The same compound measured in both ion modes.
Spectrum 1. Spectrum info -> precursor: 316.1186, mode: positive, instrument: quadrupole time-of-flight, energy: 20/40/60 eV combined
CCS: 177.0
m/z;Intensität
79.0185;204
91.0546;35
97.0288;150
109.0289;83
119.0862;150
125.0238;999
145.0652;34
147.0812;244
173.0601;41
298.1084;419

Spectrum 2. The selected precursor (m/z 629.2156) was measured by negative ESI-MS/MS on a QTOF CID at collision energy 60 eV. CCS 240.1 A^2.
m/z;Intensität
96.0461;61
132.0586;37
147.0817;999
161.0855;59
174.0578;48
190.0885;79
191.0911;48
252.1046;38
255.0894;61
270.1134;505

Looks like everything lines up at 315.1113 from 316.1186 as [M+H]+, 315.1114 from 629.2156 as [2M-H]- neutral.
Formula	C17H17NO5
Fragments	from the [M+H]+ precursor, 298.1084 C17H16NO4+, 147.0812 C10H11O+, 125.0238 C6H5O3+, 119.0862 C9H11+, 79.0185 C5H3O+
Smiles	Cc1cc2c(cc1C)OC(C(=O)NCc1ccc(C(=O)O)o1)C2
Name	5-{[(5,6-dimethyl-2,3-dihydro-1-benzofuran-2-yl)formamido]methyl}furan-2-carboxylic acid
